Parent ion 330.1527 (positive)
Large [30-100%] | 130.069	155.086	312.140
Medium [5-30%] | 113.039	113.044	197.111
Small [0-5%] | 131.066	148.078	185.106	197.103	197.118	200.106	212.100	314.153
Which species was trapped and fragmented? [M+H]+
What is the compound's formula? C19H23NO2S
What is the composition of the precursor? C19H24NO2S+
State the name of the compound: N-[(4-hydroxythian-4-yl)methyl]-2-(naphthalen-2-yl)propanamide
Structural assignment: C1(O)(CNC(=O)C(C)c2ccc3ccccc3c2)CCSCC1
MS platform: Bruker timsTOF Pro 2
Energy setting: 20 eV
Collision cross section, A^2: 182.6
